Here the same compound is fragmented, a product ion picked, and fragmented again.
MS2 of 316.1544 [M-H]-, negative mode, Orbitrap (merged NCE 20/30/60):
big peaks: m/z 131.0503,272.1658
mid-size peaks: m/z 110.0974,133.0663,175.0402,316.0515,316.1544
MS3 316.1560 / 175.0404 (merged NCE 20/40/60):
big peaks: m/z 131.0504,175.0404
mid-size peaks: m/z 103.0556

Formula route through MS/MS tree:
C18H22NO4-, minus C8H15NO gives C10H7O3-
FORMULA: C18H23NO4
SMILES: O=C(O)C(CC(=O)N1CCC2(CCOCC2)C1)c1ccccc1
